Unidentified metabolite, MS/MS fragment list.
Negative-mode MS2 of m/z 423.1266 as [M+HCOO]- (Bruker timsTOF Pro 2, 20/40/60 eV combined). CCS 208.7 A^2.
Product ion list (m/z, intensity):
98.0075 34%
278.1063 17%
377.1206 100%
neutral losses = CH2O2 (formic acid from the adduct) to 377.1206
formula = C18H23ClN4OS
smiles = Cc1csc(C(C)(C)NC(=O)NC2CCN(c3ccc(Cl)cc3)C2)n1
